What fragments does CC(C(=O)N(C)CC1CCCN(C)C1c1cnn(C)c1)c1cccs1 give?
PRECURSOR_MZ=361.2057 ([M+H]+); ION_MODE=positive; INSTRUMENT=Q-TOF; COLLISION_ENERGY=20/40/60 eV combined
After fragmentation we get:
strong (>30%): 95.0606 [C5H7N2+] 135.0923 [C8H11N2+] 192.1504 [C11H18N3+] 361.2059 [C19H29N4OS+]
medium (5-30%): 94.0653 [C6H8N+] 108.0814 [C7H10N+] 110.0969 [C7H12N+] 111.0266 [C6H7S+] 149.1079 [C9H13N2+] 161.1083 [C10H13N2+]
weak (<5%): 77.0385 [C6H5+] 79.0545 [C6H7+] 93.0452 [C5H5N2+] 93.0574 [C6H7N+] 96.0808 [C6H10N+] 106.0651 [C7H8N+] 107.0727 [C7H9N+] 119.0608 [C7H7N2+] 120.0683 [C7H8N2+] 182.0637 [C9H12NOS+]
CCS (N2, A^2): 185.1
